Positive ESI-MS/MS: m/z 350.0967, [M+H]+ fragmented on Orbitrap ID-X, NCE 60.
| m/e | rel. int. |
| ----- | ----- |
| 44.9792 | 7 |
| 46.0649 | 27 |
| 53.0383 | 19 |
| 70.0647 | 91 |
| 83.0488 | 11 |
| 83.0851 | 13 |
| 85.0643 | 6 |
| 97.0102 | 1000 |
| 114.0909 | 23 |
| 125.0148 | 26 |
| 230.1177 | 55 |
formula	C18H20ClNO2S
smiles	s1cccc1CN(C(=O)Cc1ccccc1Cl)C1CCOCC1
